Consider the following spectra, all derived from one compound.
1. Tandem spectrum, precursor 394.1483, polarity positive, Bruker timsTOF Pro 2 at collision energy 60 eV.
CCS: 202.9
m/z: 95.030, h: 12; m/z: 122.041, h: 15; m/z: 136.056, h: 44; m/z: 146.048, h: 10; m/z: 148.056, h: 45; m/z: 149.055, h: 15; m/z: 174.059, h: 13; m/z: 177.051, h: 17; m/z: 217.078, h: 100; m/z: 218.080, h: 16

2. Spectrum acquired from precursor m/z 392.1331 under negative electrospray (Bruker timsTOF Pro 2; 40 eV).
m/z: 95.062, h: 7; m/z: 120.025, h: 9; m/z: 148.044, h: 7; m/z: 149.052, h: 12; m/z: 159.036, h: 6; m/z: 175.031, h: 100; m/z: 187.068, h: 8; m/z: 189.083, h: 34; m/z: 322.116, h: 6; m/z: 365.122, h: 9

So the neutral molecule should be 393.1410 from 394.1483 as [M+H]+, 393.1404 from 392.1331 as [M-H]-.
Question: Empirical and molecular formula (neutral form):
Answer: C21H17F2N5O
Question: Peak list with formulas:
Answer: from the [M-H]- precursor, 189.083 C11H10FN2-, 187.068 C11H8FN2-, 159.036 C9H4FN2-, 95.062 C5H7N2-
Question: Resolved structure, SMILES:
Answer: Cc1nn(-c2ccc(F)cc2)c(C)c1C(=O)Nc1cnn(-c2ccccc2F)c1
